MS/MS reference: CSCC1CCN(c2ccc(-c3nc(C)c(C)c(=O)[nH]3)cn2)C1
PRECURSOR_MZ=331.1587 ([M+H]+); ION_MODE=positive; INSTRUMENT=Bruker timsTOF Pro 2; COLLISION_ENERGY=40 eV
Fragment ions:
229.1088, 100 = C12H13N4O+ | 331.1593, 48 = C17H23N4OS+ | 243.1244, 29 = C13H15N4O+ | 283.1557, 24 = C16H19N4O+ | 255.1248, 21 = C14H15N4O+ | 269.1401, 19 = C15H17N4O+ | 241.1096, 14 = C13H13N4O+ | 234.1065, 10 | 200.0822, 10 = C11H10N3O+ | 281.1402, 9 = C16H17N4O+ | 202.0980, 8 = C11H12N3O+ | 98.0608, 6 | 201.0899, 5 = C11H11N3O+ | 267.1251, 5 = C15H15N4O+ | 268.1307, 4 = C15H16N4O+
Ion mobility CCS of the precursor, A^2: 186.9
